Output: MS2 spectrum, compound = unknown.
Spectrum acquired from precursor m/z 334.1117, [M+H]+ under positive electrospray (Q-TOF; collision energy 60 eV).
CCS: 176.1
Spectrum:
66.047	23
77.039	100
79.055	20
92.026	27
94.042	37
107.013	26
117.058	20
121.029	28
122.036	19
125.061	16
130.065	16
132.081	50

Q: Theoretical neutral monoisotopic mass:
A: 333.1035
Q: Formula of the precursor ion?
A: C17H20NO4S+
Q: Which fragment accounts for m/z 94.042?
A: C6H6O+
Q: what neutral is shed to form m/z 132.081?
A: C8H10O4S
Q: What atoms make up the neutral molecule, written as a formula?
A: C17H19NO4S
Q: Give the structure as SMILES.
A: O(C)c1cc(S(=O)(=O)N2CCc3ccccc3C2)ccc1OC
Q: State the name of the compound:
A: 2-(3,4-dimethoxybenzenesulfonyl)-1,2,3,4-tetrahydroisoquinoline
